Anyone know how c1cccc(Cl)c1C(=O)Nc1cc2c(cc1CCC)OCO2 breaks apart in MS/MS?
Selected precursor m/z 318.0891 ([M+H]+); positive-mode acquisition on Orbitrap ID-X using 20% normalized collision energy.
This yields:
138.994 : 0.17 C7H4ClO+, 163.075 : 0.18 C10H11O2+, 260.084 : 0.02 C15H15ClNO+, 276.042 : 0.14 C14H11ClNO3+, 300.079 : 0.03 C17H15ClNO2+, 318.089 : 1.00 C17H17ClNO3+
